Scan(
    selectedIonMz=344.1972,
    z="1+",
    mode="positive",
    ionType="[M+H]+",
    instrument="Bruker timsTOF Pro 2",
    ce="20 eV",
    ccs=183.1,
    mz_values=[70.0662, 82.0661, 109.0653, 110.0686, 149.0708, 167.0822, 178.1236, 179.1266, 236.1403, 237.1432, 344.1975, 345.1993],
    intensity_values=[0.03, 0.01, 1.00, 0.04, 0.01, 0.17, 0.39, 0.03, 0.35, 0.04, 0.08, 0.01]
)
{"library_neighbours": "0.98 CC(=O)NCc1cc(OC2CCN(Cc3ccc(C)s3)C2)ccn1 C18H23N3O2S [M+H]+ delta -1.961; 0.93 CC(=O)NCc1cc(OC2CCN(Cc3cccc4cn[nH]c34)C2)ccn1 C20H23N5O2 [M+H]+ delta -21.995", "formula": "C19H25N3O3", "precursor_ion": "C19H26N3O3+", "diagnostic_ions": "70.0662 = pyrrolinium (proline/pyrrolidine immonium)", "smiles": "CCc1ccc(CN2CCC(Oc3ccnc(CNC(C)=O)c3)C2)o1"}
